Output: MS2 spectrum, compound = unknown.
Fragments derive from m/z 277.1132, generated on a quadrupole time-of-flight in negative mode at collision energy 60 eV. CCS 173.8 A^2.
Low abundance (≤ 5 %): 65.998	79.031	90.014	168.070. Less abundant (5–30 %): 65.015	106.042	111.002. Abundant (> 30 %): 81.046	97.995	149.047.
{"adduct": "[M-H]-", "precursor_ion": "C13H17N4OS-", "fragments": "106.042 C5H4N3-; 97.995 C3H2N2S-; 81.046 C4H5N2-", "formula": "C13H18N4OS", "groups": "amide; pyrazole; thiazole", "smiles": "CC(C)(C)Cc1csc(NC(=O)c2cnn(C)c2)n1"}
